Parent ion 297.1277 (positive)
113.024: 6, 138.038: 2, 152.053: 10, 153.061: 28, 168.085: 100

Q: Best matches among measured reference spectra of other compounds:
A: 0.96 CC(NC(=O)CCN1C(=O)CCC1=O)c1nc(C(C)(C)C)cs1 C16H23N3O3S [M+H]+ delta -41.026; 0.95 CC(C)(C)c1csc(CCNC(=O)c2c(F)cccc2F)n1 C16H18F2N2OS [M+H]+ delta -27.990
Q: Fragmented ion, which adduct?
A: [M+H]+
Q: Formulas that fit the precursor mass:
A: C14H20N2O3S (+3.2 ppm), C11H24N2O3S2 (-8.1 ppm), C9H18F2N6OS (-9.0 ppm); 33 CHNOPSFCl formulas within 10 ppm
Q: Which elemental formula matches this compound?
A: C14H20N2O3S
Q: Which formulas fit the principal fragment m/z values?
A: 168.085 C9H14NS+, 153.061 C8H11NS+, 152.053 C8H10NS+, 113.024 C5H5O3+
Q: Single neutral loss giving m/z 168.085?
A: C5H7NO3
Q: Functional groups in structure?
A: carboxylic acid, amide, thiazole
Q: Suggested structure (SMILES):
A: CC(NC(=O)C1CC1C(=O)O)c1nc(C(C)(C)C)cs1
Q: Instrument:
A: Bruker timsTOF Pro 2
Q: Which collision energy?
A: 40 eV
Q: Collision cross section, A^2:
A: 164.8
